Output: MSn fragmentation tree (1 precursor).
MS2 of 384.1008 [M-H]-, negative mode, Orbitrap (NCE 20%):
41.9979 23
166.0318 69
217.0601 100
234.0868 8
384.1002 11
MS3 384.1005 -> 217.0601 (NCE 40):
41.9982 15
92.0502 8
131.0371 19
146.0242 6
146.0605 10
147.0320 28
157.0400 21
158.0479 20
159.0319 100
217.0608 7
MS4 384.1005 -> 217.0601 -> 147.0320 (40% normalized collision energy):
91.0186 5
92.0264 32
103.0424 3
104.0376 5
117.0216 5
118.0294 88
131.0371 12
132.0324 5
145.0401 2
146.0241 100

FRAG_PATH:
C19H18N3O4S- -(C8H9NOS)-> C11H9N2O3- -(C3H4NO)-> C8H5NO2-
1. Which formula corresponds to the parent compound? C19H19N3O4S
2. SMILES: COc1cccc(N2CC(=O)N(NC(=O)CSc3ccccc3)CC2=O)c1
